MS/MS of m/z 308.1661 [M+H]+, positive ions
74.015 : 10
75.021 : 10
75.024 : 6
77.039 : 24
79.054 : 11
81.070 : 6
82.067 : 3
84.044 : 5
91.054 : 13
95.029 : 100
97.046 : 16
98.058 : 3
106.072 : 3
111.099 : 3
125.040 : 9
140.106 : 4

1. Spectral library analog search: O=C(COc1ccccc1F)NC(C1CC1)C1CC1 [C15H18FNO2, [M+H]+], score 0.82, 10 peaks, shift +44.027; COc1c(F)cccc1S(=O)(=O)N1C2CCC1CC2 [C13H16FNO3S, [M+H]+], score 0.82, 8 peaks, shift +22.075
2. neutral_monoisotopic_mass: 307.1584
3. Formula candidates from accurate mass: C17H22FNO3 (+1.5 ppm), C14H23F2NO4 (-2.3 ppm), C15H22ClN5 (+8.0 ppm); 21 CHNOPSFCl formulas within 10 ppm
4. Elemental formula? C17H22FNO3
5. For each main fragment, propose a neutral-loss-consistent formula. 125.040 C7H6FO+; 95.029 C6H4F+; 91.054 C7H7+; 81.070 C6H9+; 79.054 C6H7+; 77.039 C6H5+; 75.021 C6H3+; 74.015 C6H2+
6. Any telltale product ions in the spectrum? 77.039 = phenyl
7. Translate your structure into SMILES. C1CC(CC2CN(C(=O)COc3cccc(F)c3)C2)CCO1
8. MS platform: Bruker timsTOF Pro 2
9. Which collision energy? 60 eV
10. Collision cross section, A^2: 183.3
